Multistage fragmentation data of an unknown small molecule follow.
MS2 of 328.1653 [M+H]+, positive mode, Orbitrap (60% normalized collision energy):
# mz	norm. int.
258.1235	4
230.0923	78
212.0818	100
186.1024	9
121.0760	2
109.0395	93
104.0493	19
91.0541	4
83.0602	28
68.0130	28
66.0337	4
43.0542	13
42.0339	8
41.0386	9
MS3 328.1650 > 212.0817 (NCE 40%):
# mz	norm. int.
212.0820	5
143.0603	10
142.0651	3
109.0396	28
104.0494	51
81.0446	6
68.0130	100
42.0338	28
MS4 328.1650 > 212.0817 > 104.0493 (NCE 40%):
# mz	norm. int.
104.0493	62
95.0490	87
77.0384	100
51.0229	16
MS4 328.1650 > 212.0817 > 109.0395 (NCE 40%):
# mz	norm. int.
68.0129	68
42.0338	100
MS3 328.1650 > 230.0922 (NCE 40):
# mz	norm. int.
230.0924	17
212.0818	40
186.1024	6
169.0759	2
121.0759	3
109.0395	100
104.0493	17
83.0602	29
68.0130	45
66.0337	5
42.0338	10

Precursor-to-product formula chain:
C18H22N3O3+ -(C6H12O2)-> C12H10N3O+
C18H22N3O3+ -(C6H10O)-> C12H12N3O2+
MolecularFormula:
C18H21N3O3
Assigned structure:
CCOC(=O)c1c(C)nc(-c2ccccc2)nc1NC(=O)C(C)C
